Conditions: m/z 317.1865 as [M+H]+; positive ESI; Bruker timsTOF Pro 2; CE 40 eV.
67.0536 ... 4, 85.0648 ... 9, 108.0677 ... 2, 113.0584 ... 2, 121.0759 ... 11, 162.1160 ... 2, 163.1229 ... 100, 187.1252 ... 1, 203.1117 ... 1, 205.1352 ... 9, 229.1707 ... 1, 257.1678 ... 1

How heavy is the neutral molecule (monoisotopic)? 316.1787. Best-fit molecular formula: C18H24N2O3. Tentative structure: CC(=O)N1CC(C)CN(C(=O)C2CCCOC2)c2ccccc21.
